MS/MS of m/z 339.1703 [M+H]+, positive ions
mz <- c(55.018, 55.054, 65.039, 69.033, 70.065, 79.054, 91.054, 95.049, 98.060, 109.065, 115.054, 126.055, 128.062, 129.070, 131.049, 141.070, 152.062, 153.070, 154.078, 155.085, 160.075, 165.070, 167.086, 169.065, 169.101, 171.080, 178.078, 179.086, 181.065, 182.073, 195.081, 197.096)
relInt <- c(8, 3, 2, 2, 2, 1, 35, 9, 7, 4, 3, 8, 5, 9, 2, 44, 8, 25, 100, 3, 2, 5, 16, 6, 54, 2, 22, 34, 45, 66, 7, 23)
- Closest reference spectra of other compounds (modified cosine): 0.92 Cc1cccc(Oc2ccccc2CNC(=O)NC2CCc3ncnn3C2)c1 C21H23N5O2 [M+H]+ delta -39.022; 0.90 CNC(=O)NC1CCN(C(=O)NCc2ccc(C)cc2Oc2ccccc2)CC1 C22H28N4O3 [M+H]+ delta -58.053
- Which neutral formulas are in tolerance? C20H22N2O3 (-0.1 ppm), C8H22F4N8S (+1.8 ppm), C13H22N8OS (-2.1 ppm); 22 CHNOPSFCl formulas within 5 ppm
- Formula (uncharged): C20H22N2O3
- Peak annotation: 182.073 C13H10O+; 169.101 C13H13+; 154.078 C12H10+
- How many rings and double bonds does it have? 11
- Best-matching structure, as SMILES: Cc1ccc(Oc2ccccc2CNC(=O)C2CCNC(=O)C2)cc1
- Instrument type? Orbitrap ID-X
- Energy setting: NCE 60%
